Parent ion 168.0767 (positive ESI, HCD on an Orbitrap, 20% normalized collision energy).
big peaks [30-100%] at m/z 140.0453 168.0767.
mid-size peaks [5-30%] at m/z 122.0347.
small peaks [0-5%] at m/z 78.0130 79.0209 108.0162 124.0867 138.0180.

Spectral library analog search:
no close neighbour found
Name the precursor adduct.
[M+H]+
What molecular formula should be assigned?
C7H9N3O2
Give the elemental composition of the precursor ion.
C7H10N3O2+
Resolved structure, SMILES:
C1CCn2ncc(C(=O)O)c2N1
What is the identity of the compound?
4H,5H,6H,7H-pyrazolo[1,5-a]pyrimidine-3-carboxylic acid
